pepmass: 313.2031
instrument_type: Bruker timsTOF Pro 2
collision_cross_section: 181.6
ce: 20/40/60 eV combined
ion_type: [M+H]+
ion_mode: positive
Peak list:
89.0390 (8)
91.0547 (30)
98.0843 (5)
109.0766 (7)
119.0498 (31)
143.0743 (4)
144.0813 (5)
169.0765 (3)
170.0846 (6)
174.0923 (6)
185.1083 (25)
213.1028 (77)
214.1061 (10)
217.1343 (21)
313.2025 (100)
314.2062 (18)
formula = C18H24N4O
smiles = Cc1cc(C)n(Cc2cccc(C(=O)N3CCNC(C)C3)c2)n1
